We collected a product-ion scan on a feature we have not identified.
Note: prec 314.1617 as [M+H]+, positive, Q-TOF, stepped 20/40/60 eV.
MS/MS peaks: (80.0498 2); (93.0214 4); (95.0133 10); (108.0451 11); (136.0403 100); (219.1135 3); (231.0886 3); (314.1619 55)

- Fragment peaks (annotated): 219.1135 C12H15N2O2+, 136.0403 C7H6NO2+, 108.0451 C6H6NO+
- Label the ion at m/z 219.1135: C12H15N2O2+
- Which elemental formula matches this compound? C16H19N5O2
- Total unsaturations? 10
- Which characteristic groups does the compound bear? amide; methoxy; pyridine; piperidine
- Give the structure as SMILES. O(C)c1ccc(C(=O)N2CCC(Nc3cccnn3)CC2)cn1
- What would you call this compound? N-[1-(6-methoxypyridine-3-carbonyl)piperidin-4-yl]pyridazin-3-amine
